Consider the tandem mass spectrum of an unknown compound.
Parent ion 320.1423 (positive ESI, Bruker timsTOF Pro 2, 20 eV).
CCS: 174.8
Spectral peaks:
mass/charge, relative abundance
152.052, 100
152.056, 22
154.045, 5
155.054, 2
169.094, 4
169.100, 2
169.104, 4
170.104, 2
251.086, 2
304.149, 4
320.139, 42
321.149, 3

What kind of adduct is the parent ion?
[M+H]+
Which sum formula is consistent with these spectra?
C16H21N3O2S
2D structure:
CC(NC(=O)C1CC(=O)N(C2CC2)C1)c1csc(C2CC2)n1
Annotated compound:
1-cyclopropyl-N-[1-(2-cyclopropyl-1,3-thiazol-4-yl)ethyl]-5-oxopyrrolidine-3-carboxamide
